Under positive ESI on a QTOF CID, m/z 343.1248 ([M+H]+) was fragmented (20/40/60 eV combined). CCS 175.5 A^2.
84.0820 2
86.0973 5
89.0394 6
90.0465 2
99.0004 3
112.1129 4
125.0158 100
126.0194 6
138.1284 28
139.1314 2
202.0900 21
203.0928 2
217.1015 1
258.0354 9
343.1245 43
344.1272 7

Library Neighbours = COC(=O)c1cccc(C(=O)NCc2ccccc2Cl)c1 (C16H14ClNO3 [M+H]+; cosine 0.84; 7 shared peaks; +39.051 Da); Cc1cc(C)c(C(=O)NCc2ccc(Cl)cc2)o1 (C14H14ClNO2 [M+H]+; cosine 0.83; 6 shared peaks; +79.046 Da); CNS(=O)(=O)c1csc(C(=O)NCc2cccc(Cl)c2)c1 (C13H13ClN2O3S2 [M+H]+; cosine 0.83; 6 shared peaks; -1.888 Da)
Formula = C16H23ClN2O2S
Diagnostic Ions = 125.0158 = chlorobenzyl; 84.0820 = tetrahydropyridinium (piperidine type)
Smiles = O=S1(=O)CC(NCc2ccc(Cl)cc2)C(N2CCCCC2)C1
